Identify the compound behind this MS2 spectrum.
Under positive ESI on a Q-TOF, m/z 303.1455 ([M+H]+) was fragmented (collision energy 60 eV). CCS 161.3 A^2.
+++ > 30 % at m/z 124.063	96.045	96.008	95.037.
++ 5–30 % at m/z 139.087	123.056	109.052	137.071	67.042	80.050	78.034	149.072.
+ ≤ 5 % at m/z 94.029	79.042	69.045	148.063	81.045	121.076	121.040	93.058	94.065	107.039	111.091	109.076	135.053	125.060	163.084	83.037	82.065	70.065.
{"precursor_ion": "C15H19N4O3+", "formula": "C15H18N4O3", "rdbe": "9", "smiles": "CN(C)c1ncccc1OC1CCN(C(=O)c2ccon2)C1"}
